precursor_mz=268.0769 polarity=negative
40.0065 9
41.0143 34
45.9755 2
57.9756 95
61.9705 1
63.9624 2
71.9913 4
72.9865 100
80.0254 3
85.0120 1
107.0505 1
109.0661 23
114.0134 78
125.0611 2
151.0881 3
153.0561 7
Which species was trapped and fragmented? [M-H]-. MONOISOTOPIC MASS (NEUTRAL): 269.0834. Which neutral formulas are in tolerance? C6H10F3N7O2 (-2.3 ppm), C11H15N3O3S (+2.8 ppm), C10H17ClFNO4 (+4.3 ppm); 15 CHNOPSFCl formulas within 5 ppm. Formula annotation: C11H15N3O3S. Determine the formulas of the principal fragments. 153.0561 C8H9O3-; 114.0134 C3H4N3S-; 109.0661 C7H9O-. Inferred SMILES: Cc1nnc(NC(=O)C2CCCCC2C(=O)O)s1. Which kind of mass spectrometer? Orbitrap ID-X. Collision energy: NCE 60.
